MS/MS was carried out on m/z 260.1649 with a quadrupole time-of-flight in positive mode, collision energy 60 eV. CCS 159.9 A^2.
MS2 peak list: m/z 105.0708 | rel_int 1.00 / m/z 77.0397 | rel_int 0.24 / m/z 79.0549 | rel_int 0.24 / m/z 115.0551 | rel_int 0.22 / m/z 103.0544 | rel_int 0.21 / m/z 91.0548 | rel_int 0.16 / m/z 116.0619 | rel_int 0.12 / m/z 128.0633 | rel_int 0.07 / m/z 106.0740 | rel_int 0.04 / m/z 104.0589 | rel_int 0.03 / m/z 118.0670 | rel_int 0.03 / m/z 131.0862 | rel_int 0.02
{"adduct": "[M+H]+", "formula": "C16H21NO2", "smiles": "Cc1ccc(CC(CO)NC(=O)C2CC=CC2)cc1"}
